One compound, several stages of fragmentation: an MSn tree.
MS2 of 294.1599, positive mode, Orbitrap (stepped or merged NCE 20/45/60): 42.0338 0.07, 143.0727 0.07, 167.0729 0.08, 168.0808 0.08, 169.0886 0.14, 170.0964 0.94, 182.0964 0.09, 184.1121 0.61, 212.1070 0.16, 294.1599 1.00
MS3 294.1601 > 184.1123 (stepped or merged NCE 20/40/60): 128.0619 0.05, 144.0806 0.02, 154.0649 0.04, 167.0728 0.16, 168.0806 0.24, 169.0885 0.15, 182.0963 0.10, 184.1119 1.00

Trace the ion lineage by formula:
C18H20N3O+ -(C5H6N2O)-> C13H14N+
Ion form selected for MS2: [M+H]+. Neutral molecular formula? C18H19N3O. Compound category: Organoheterocyclic compounds > Indoles and derivatives > Carbazoles. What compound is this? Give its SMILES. Cc1nccn1CC1CCc2c(c3ccccc3n2C)C1=O. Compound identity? ondansetron.
